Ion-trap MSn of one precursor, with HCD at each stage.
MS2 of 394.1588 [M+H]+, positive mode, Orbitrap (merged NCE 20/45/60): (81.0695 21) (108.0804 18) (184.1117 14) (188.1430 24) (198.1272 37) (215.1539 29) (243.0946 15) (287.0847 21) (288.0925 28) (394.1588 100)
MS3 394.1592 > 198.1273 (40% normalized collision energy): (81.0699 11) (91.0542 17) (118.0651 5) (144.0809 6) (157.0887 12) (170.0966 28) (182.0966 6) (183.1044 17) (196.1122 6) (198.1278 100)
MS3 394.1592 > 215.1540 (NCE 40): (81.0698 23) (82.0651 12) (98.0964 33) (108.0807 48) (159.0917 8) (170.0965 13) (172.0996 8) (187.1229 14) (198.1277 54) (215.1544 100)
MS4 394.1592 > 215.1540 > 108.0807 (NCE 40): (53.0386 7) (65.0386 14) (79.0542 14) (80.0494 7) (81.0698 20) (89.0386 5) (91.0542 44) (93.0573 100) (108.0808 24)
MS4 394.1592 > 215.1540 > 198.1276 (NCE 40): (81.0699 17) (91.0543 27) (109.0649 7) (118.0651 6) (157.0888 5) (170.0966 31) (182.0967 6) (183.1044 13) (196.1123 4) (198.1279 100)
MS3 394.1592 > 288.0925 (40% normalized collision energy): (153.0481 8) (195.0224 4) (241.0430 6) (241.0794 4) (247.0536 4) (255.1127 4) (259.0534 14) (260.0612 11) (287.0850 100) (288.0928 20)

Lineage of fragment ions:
C22H24N3O2S+ -(C8H5NO2S)-> C14H19N2+ -(C7H9N)-> C7H10N+
C22H24N3O2S+ -(C8H5NO2S)-> C14H19N2+ -(H3N)-> C14H16N+
C22H24N3O2S+ -(C7H8N)-> C15H16N2O2S+
FORMULA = C22H23N3O2S
SMILES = Cc1cccc(NC2=NC(=S)N(c3cccc(C(=O)O)c3)C23CCCCC3)c1
